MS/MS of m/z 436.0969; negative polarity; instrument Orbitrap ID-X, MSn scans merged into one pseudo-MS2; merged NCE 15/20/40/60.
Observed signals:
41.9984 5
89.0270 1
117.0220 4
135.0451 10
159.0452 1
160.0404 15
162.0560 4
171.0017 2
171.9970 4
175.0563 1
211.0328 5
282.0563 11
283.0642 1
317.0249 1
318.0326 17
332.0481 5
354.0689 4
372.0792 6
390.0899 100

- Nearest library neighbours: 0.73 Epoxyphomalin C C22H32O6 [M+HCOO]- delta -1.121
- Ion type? [M+HCOO]-
- Predicted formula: C20H19ClFNO4
- Composition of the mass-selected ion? C21H20ClFNO6-
- Write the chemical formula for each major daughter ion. 390.0899 C20H18ClFNO4-, 160.0404 C9H6NO2-, 135.0451 C8H7O2-
- Substructures: amide; ketone; alcohol; benzene ring; aryl fluoride; aryl chloride
- Canonical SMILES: c12cc(C(C)=O)ccc1OC(C)(C)C(O)C2NC(=O)c1ccc(F)c(Cl)c1
- Molecule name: Tonabersat
